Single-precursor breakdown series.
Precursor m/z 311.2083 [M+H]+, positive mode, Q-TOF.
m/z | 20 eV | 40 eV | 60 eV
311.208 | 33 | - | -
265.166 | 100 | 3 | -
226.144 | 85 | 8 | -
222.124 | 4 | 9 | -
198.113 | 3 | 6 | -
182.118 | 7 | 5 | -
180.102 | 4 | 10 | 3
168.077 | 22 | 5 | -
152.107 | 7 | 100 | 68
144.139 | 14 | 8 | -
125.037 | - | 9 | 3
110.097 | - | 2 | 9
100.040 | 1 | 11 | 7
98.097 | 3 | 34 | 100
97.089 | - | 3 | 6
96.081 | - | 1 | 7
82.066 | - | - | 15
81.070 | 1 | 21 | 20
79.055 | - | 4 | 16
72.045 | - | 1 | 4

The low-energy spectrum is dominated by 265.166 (C13H21N4O2+), the high-energy spectrum by 98.097 (C6H12N+).
Main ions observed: 265.166 C13H21N4O2+; 180.102 C10H14NO2+; 168.077 C7H10N3O2+; 152.107 C9H14NO+; 144.139 C8H18NO+; 98.097 C6H12N+; 82.066 C5H8N+; 81.070 C6H9+
Best-fit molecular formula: C15H26N4O3
Which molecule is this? 3-[3-(dimethylamino)-1,2,4-oxadiazol-5-yl]-1-[2-(ethoxymethyl)piperidin-1-yl]propan-1-one
Structure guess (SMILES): c1(CCC(=O)N2CCCCC2COCC)nc(N(C)C)no1
